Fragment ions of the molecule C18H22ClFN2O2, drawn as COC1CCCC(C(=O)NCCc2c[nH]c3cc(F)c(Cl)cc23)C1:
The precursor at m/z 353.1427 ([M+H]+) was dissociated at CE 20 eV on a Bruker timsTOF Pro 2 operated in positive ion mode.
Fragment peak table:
81.0702 47
109.0652 57
126.0917 6
141.0914 100
196.0330 29
213.0593 30
239.0385 4
321.1173 86
353.1433 97
CCS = 179.2
